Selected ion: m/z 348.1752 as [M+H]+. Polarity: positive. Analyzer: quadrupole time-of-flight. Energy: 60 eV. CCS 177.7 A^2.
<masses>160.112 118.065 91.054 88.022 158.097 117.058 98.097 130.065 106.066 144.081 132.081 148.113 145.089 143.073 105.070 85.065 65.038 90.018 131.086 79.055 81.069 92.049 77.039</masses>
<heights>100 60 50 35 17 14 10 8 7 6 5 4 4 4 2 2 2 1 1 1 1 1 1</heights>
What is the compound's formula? C18H25N3O2S
What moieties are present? amide, aniline nitrogen, thioether, benzene ring, pyrrolidine
Report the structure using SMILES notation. CCC(=O)N1CSCC1C(=O)NCc1ccccc1N1CCCC1
